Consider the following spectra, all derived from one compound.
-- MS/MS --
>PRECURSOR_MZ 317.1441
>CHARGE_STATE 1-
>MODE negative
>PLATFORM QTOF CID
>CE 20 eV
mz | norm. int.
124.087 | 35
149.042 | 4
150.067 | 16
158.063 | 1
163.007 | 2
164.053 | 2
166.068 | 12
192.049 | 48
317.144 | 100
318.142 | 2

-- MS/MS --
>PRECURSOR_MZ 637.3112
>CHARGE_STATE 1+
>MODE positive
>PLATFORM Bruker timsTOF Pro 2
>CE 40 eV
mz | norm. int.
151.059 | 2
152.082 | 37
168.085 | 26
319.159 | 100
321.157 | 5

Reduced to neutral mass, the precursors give 318.1514 from 317.1441 as [M-H]-; 318.1520 from 637.3112 as [2M+H]+.
1. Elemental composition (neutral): C16H22N4OS
2. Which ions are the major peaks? from the [2M+H]+ precursor, 319.159 C16H23N4OS+; 168.085 C9H14NS+; 152.082 C7H10N3O+
3. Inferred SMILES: CCc1nn(C)cc1NC(=O)N1CCc2sccc2C1CC
4. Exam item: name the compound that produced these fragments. 4-ethyl-N-(3-ethyl-1-methyl-1H-pyrazol-4-yl)-4H,5H,6H,7H-thieno[3,2-c]pyridine-5-carboxamide
